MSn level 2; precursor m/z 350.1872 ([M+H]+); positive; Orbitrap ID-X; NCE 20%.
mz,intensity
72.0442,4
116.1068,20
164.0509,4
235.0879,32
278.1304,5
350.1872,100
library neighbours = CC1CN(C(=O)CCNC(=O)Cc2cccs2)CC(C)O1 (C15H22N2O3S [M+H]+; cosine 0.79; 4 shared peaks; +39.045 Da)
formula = C18H24FN3O3
fragments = 278.1304 C14H17FN3O2+, 235.0879 C12H12FN2O2+, 164.0509 C9H7FNO+, 116.1068 C6H14NO+, 72.0442 C3H6NO+
smiles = CC1(C)CN(CCNC(=O)C2CC(=O)Nc3cc(F)ccc32)CCO1
